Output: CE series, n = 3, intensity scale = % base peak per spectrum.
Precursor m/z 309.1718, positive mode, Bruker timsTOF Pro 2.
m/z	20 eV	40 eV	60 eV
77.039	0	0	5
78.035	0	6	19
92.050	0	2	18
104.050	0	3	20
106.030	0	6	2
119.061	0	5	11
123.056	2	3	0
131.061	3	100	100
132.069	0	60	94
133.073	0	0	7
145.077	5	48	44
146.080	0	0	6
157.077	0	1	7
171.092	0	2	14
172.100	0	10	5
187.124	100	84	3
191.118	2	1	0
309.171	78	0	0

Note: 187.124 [C12H15N2+] is the top peak at low CE, replaced by 131.061 [C8H7N2+] once the energy is high.
Adduct: [M+H]+
Fragments: 187.124 C12H15N2+; 171.092 C11H11N2+; 145.077 C9H9N2+; 132.069 C8H8N2+; 131.061 C8H7N2+; 119.061 C7H7N2+; 92.050 C6H6N+; 78.035 C5H4N+
Formula: C18H20N4O
Smiles: CC(C)CC(NC(=O)c1ccccn1)c1nc2ccccc2[nH]1
